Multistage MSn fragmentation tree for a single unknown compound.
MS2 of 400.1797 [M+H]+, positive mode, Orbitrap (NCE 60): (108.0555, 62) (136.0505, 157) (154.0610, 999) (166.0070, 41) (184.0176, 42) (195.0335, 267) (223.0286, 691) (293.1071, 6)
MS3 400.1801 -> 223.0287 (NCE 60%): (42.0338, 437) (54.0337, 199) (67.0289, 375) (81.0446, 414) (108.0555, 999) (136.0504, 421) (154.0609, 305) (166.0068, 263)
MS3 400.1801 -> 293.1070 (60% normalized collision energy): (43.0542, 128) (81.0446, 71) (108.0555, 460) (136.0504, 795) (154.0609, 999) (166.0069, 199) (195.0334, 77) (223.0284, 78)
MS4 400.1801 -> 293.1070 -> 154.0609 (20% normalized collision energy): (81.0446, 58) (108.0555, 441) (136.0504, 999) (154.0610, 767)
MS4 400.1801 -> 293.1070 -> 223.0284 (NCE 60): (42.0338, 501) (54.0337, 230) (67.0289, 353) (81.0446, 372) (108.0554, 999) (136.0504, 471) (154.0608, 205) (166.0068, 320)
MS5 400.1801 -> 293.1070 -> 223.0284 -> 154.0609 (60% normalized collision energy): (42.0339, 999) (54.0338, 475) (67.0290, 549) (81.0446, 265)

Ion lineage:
C20H26N5O2S+ -(C12H19N)-> C8H7N4O2S+
C20H26N5O2S+ -(C7H9N)-> C13H17N4O2S+ -(C5H10)-> C8H7N4O2S+
What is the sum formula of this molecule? C20H25N5O2S. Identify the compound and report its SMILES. CC(C)CCn1c(SCC(=O)N(C)c2ccccc2)nc2cn(C)nc2c1=O.
